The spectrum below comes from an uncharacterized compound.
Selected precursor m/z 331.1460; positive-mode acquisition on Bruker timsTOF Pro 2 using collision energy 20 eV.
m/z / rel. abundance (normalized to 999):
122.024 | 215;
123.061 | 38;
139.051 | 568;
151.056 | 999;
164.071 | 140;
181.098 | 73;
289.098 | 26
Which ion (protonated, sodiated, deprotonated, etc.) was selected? [M+H]+. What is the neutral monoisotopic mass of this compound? 330.1380. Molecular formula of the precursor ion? C18H20FN2O3+. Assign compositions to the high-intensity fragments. 181.098 C9H13N2O2+; 164.071 C9H10NO2+; 151.056 C9H8FO+; 139.051 C6H7N2O2+; 123.061 C8H8F+; 122.024 C6H4NO2+. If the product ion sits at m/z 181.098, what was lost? C9H7FO. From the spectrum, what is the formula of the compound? C18H19FN2O3. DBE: 10. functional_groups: amide, benzene ring, pyridine, aryl fluoride. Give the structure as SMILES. Fc1ccc2c(c1)C(NC(=O)c1cccnc1OC(C)C)CCO2.
